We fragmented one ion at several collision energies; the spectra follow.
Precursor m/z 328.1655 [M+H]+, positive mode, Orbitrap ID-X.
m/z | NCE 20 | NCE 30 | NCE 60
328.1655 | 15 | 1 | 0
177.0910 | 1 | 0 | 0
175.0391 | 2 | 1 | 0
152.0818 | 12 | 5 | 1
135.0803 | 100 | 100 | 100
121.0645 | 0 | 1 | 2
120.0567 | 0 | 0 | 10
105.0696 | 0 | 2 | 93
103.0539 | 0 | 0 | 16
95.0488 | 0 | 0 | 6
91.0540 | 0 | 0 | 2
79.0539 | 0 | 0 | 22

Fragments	152.0818 C7H10N3O+, 135.0803 C9H11O+, 105.0696 C8H9+, 103.0539 C8H7+, 79.0539 C6H7+
Formula	C18H21N3O3
Smiles	CCCc1nc(-c2noc(CC(C)c3ccccc3OC)n2)co1
